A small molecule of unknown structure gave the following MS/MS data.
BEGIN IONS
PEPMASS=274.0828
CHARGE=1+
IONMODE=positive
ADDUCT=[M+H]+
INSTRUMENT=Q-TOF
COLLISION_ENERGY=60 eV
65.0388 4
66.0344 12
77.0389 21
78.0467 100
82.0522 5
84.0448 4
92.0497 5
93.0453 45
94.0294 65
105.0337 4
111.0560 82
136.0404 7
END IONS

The [M+H]+ assignment implies a neutral mass of 274.0828 - 1.0073 = 273.0755 Da.
For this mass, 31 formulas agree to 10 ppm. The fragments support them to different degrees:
C13H11N3O4 +2.1 ppm, 99%
C10H12FN3O5 -2.1 ppm, 99%
C8H12ClN7O2 +5.2 ppm, 99%
Fragment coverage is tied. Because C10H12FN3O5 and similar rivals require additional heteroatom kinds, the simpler C13H11N3O4 is chosen (+2.1 ppm; RDBE 10).
Annotated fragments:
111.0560 C5H7N2O+, loss of C8H5NO3
94.0294 C5H4NO+, loss of C8H8N2O3
93.0453 C5H5N2+, loss of C8H7NO4
78.0467 C6H6+, loss of C7H6N3O4
77.0389 C6H5+, loss of C7H7N3O4; phenyl
Putative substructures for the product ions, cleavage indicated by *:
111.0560 *Nc1ncccc1O
94.0294 *c1ncccc1O
93.0453 *Nc1ncccc1*
78.0467 *c1ccccc1*
Structure: O=C(Cc1ccccc1[N+](=O)[O-])Nc1ncccc1O (C13H11N3O4).
